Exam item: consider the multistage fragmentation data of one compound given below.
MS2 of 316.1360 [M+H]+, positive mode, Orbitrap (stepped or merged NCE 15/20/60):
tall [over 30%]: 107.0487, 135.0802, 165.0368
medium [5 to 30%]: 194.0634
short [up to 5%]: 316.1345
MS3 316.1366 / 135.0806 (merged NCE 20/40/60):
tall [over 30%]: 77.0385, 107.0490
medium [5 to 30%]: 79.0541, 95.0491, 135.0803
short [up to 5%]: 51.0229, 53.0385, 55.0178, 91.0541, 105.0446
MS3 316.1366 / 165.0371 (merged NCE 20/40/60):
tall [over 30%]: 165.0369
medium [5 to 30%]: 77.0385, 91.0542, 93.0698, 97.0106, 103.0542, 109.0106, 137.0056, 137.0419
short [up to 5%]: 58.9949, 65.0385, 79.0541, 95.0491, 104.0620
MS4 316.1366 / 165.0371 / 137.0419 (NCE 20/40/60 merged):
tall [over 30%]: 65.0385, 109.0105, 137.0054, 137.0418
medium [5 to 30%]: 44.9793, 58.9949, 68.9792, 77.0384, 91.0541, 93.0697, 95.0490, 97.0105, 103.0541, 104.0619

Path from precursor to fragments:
C18H22NO2S+, minus C9H11NOS gives C9H11O+
C18H22NO2S+, minus C9H13NO gives C9H9OS+, minus CO gives C8H9S+
- Which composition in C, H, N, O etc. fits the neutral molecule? C18H21NO2S
- Inferred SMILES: CCOc1ccc(CNC(=O)c2cc3c(s2)CCCC3)cc1
